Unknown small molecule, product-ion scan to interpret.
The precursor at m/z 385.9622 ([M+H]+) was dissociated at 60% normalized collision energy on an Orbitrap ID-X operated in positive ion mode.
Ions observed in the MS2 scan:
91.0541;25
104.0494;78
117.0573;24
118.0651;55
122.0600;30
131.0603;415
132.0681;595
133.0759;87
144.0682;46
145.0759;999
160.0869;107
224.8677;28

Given [M+H]+, one obtains M = 385.9622 - 1.0073 = 384.9549 Da.
The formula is C13H12BrN3O2S2 (-1.3 ppm, RDBE 9).
Top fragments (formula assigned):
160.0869 C9H10N3+, loss of C4H3BrO2S2
145.0759 C9H9N2+, loss of C4H4BrNO2S2
144.0682 C9H8N2+, loss of C4H5BrNO2S2
133.0759 C8H9N2+, loss of C5H4BrNO2S2
132.0681 C8H8N2+, loss of C5H5BrNO2S2
131.0603 C8H7N2+, loss of C5H6BrNO2S2
The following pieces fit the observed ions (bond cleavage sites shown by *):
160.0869 *NCCc1c[nH]c2ncccc12
145.0759 *CCc1c[nH]c2ncccc12
144.0682 *CCc1c[nH]c2ncccc12
133.0759 *Cc1c[nH]c2ncccc12
Result: 5-BROMO-N-(2-{1H-PYRROLO[2,3-B]PYRIDIN-3-YL}ETHYL)THIOPHENE-2-SULFONAMIDE | C13H12BrN3O2S2 | O=S(=O)(NCCc1c[nH]c2ncccc12)c1ccc(Br)s1
